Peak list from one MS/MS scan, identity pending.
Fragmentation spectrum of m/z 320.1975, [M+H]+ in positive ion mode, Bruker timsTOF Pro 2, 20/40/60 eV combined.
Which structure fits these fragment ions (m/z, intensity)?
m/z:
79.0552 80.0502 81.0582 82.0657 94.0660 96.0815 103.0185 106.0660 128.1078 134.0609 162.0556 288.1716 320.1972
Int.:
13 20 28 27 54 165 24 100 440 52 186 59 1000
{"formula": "C17H25N3O3", "smiles": "CNC(=O)c1cccc(C(=O)N(C)CC2CC(OC)CN2C)c1"}
